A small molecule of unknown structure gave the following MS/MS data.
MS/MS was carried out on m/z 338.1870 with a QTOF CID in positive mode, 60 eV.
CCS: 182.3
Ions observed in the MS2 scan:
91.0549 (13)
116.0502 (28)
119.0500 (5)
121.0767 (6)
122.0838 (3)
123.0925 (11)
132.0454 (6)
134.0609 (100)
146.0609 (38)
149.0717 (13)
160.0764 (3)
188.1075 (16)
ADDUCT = [M+H]+
FORMULA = C20H23N3O2
GROUPS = amide, lactam, benzene ring, pyridine
SMILES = Cc1ccnc(C)c1NC(=O)C(C(C)C)N1Cc2ccccc2C1=O
NAME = (2R)-N-(2,4-dimethylpyridin-3-yl)-3-methyl-2-(1-oxo-2,3-dihydro-1H-isoindol-2-yl)butanamide
